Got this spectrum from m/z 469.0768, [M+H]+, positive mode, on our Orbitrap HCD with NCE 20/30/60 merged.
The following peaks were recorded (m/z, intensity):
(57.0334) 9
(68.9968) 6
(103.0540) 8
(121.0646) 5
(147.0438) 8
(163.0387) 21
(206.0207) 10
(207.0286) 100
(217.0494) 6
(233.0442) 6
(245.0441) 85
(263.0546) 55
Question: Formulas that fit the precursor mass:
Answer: C23H16O11 (+0.6 ppm), C15H22FN4O6PS2 (-1.5 ppm), C29H18Cl2O2 (+2.4 ppm), C17H12N10O5S (-3.8 ppm), C12H9F5N10O5 (+3.8 ppm); 231 CHNOPSFCl formulas within 5 ppm
Question: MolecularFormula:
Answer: C23H16O11
Question: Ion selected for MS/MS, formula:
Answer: C23H17O11+
Question: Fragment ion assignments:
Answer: 263.0546 C13H11O6+, 245.0441 C13H9O5+, 207.0286 C10H7O5+
Question: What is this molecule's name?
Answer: cromolyn
Question: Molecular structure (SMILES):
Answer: O=C(O)c1cc(=O)c2c(OCC(O)COc3cccc4oc(C(=O)O)cc(=O)c34)cccc2o1
